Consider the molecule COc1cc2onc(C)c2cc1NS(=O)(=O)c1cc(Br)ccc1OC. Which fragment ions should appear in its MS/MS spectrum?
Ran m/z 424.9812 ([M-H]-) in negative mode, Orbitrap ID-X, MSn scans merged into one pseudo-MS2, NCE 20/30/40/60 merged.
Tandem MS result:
m_z = { 424.979, 409.956, 248.922, 184.961, 154.950, 147.020, 96.929, 78.919 };
i = { 28, 50, 35, 31, 2, 3, 4, 100 };
annotation = ["C16H14BrN2O5S-", "C15H11BrN2O5S-", "C7H6BrO3S-", "C7H6BrO-", "C6H4Br-", "", "", "Br-"]
